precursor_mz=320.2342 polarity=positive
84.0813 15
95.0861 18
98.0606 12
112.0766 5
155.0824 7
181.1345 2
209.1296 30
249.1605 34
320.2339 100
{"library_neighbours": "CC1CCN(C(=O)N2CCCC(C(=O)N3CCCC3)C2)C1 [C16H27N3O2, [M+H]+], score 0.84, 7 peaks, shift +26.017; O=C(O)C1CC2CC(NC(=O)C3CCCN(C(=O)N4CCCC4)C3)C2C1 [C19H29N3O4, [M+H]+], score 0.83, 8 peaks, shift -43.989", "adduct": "[M+H]+", "formula": "C18H29N3O2", "fragments": "249.1605 C14H21N2O2+, 209.1296 C11H17N2O2+, 95.0861 C7H11+", "diagnostic_ions": "84.0813 = tetrahydropyridinium (piperidine type)", "name": "N-{bicyclo[2.2.1]heptan-2-yl}-1-(pyrrolidine-1-carbonyl)piperidine-3-carboxamide", "smiles": "O=C(NC1CC2CCC1C2)C1CCCN(C(=O)N2CCCC2)C1", "instrument": "Bruker timsTOF Pro 2", "collision_energy": "20/40/60 eV combined", "ccs": "182.3"}
